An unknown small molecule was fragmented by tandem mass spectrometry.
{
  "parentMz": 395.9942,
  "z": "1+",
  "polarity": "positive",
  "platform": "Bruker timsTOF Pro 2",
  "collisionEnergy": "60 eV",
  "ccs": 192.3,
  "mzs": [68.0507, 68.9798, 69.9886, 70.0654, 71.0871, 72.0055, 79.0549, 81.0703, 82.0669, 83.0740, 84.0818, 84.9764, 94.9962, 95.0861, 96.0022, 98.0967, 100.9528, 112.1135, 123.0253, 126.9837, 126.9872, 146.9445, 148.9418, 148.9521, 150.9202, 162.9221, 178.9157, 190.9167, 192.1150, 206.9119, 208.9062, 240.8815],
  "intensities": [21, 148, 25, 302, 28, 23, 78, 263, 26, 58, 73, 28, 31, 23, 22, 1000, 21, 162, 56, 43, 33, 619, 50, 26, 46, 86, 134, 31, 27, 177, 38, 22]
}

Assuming [M+H]+, what neutral mass results? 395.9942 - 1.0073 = 394.9869 Da.
Allowing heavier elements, C13H18BrNO4S2 fits at +2.2 ppm (RDBE 5).
Candidate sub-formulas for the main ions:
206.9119 C5H4BrO2S+, loss of C8H15NO2S
178.9157 C4H4BrOS+, loss of C9H15NO3S
162.9221 C4H4BrS+, loss of C9H15NO4S
112.1135 C7H14N+, loss of C6H5BrO4S2
98.0967 C6H12N+, loss of C7H7BrO4S2
84.0818 C5H10N+, loss of C8H9BrO4S2
81.0703 C6H9+, loss of C7H10BrNO4S2
79.0549 C6H7+, loss of C7H12BrNO4S2
70.0654 C4H8N+, loss of C9H11BrO4S2
Output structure COC(=O)c1cc(Br)c(S(=O)(=O)N(CC(C)C)C2CC2)s1, formula C13H18BrNO4S2.
